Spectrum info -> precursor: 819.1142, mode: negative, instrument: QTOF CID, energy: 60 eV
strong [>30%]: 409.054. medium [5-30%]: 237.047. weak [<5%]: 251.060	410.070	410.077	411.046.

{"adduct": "[2M-H]-", "neutral_mass": "410.0616", "formula": "C17H16ClFN4O3S", "groups": "sulfonamide, benzene ring, morpholine, imidazole, aryl fluoride, aryl chloride", "smiles": "NS(=O)(=O)c1ccc2[nH]c(N3CCOC(c4ccc(F)cc4Cl)C3)nc2c1", "name": "2-[2-(2-chloro-4-fluorophenyl)morpholin-4-yl]-1H-1,3-benzodiazole-5-sulfonamide"}
